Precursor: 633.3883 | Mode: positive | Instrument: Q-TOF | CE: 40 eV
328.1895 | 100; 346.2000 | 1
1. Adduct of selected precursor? [2M+Na]+
2. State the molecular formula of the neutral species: C18H27NO3
